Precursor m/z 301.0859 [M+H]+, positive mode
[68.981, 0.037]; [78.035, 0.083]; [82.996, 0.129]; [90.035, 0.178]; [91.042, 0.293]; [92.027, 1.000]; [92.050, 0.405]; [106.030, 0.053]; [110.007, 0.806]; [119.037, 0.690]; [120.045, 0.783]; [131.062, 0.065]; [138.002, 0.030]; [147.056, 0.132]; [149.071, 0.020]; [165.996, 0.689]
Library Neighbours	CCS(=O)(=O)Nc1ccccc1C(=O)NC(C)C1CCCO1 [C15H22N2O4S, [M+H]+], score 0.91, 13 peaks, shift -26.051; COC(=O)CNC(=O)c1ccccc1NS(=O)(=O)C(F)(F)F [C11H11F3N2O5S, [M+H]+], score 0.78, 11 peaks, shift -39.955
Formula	C12H16N2O5S
Groups	carboxylic acid; amide; aniline nitrogen; sulfonamide; benzene ring
Smiles	CCCS(=O)(=O)Nc1ccccc1C(=O)NCC(=O)O
Name	2-{[2-(propane-1-sulfonamido)phenyl]formamido}acetic acid
Instrument	Bruker timsTOF Pro 2
Collision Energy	60 eV
Ccs	166.6
